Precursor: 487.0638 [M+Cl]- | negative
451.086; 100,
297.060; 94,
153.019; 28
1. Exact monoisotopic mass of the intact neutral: 452.0955
2. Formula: C20H20O12
3. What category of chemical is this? Benzenoids > Benzene and substituted derivatives > Benzoic acids and derivatives
4. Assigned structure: c1cc(O)c(O)cc1C(=O)OCC1OC(OC(=O)c2ccc(O)c(O)c2)C(O)C(O)C1O
5. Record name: [(2R,3S,4S,5R,6S)-6-(3,4-dihydroxybenzoyl)oxy-3,4,5-trihydroxyoxan-2-yl]methyl 3,4-dihydroxybenzoate
6. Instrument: Orbitrap ID-X
7. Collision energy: 20% (normalized)
